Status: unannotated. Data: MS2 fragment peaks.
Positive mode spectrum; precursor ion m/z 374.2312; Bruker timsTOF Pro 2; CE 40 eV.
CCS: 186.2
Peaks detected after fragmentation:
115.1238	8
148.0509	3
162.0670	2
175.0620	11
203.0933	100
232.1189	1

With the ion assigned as [M+H]+, the free molecule has mass 374.2312 - 1.0073 = 373.2239.
How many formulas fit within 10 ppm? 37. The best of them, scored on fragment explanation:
C13H30F3N7S +1.0 ppm, 99%
C18H27N7O2 +3.5 ppm, 100%
C15H28F5N5 -6.9 ppm, 100%
Fragment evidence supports C18H27N7O2 and C15H28F5N5 equally; accepted formula C18H27N7O2 at +3.5 ppm with RDBE 9.
The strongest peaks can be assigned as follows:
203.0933 C10H11N4O+, loss of C8H17N3O
175.0620 C8H7N4O+, loss of C10H21N3O
148.0509 C7H6N3O+, loss of C11H22N4O
115.1238 C6H15N2+, loss of C12H13N5O2
Possible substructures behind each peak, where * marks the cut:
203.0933 *C(=O)c1cn(C)nc1-c1cnn(CC)c1
175.0620 *C(=O)c1cn(C)nc1-c1cnn(*)c1
115.1238 *N1CCN(CC)CC1
Pretty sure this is CCN1CCN(C(=O)CNC(=O)c2cn(C)nc2-c2cnn(CC)c2)CC1 - formula checks out as C18H27N7O2.
